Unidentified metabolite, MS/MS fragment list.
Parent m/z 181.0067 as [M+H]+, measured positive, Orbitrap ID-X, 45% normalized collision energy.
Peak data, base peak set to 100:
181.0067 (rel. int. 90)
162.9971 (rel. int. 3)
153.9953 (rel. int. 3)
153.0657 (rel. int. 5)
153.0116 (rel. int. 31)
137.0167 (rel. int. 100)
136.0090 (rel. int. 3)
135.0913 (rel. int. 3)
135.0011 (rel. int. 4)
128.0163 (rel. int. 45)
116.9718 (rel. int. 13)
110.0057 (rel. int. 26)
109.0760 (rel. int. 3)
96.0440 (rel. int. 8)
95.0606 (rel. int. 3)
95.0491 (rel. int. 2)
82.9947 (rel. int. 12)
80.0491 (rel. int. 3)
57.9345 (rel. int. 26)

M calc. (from [M+H]+): 181.0067 - 1.0073 = 179.9994 Da
Formula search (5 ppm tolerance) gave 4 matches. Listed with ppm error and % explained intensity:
C7H4N2O2S +0.4 ppm, 61%
C6H6ClFO3 +2.6 ppm, 48%
C5H6FO4P +3.6 ppm, 46%
Since C7H4N2O2S explains more fragment intensity than any rival, it was chosen (+0.4 ppm, RDBE 7).
Subformula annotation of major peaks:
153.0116 C6H5N2OS+, loss of carbon monoxide (CO)
137.0167 C6H5N2S+, loss of carbon dioxide (CO2)
136.0090 C6H4N2S+, loss of CHO2
135.0011 C6H3N2S+, loss of formic acid (or H2O + CO) (CH2O2)
Identified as O=C(O)c1ccnc2ncsc12 (molecular formula C7H4N2O2S).
